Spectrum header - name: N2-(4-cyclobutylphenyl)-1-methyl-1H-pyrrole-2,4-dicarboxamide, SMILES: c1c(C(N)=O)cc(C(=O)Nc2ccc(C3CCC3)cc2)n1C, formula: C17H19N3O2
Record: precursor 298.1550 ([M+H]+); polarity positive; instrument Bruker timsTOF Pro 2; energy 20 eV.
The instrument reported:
strong (>30%): 82.067 [C5H8N+] 125.072 [C6H9N2O+] 255.151 [C16H19N2O+] 298.156 [C17H20N3O2+]
medium (5-30%): 108.045 [C6H6NO+] 151.051 [C7H7N2O2+] 201.103 [C12H13N2O+] 244.108 [C13H14N3O2+]
